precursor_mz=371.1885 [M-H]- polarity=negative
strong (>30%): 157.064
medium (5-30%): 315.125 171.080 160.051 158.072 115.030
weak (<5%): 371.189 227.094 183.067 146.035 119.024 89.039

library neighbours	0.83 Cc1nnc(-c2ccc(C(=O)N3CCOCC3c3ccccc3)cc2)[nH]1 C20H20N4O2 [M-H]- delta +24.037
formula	C23H24N4O
rdbe	14
groups	amide; benzene ring; piperidine; pyrrolidine
smiles	Cc1nc(-c2ccc(C(=O)N3C4CCC3CC(c3ccccc3)C4)cc2)n[nH]1
instrument	Orbitrap ID-X
collision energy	75% (normalized)
